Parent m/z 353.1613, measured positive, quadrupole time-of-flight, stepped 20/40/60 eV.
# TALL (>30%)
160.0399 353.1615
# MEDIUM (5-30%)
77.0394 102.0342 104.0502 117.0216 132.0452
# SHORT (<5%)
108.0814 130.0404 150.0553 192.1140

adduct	[M+H]+
formula	C19H20N4O3
smiles	COc1cc(C(=O)N2CC3CCCC3(c3nnc(C)o3)C2)ccc1C#N
